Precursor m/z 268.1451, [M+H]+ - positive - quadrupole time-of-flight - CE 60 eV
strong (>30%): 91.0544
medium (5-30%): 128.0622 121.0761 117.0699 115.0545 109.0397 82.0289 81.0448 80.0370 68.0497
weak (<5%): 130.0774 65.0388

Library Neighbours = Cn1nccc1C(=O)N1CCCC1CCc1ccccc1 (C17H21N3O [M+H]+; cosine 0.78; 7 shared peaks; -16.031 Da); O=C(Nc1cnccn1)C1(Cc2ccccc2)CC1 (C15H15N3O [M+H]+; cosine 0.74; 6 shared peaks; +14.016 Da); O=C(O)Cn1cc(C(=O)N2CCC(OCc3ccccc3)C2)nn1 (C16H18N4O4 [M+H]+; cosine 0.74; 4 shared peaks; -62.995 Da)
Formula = C16H17N3O
Diagnostic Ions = 91.0544 = benzyl/tropylium
Name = 4-(3-benzylpyrrolidine-1-carbonyl)pyridazine
Smiles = O=C(c1ccnnc1)N1CCC(Cc2ccccc2)C1
